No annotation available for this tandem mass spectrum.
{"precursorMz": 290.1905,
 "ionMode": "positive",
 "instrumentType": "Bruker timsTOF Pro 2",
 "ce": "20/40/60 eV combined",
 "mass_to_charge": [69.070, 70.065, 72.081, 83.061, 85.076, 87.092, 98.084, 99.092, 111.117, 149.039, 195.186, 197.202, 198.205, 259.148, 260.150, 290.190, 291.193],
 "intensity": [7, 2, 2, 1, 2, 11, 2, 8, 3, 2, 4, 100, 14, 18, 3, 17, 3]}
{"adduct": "[M+H]+", "neutral_mass": "289.1824", "precursor_ion": "C13H28N3O2S+", "fragments": "259.148 C12H23N2O2S+; 197.202 C12H25N2+; 99.092 C5H11N2+; 87.092 C4H11N2+; 69.070 C5H9+", "neutral_losses": "CH5N (methylamine) to 259.148", "formula": "C13H27N3O2S", "rdbe": "2", "groups": "tertiary amine; sulfonamide; piperazine", "smiles": "CNS(=O)(=O)N1CCN(CC2CCCCCC2)CC1"}
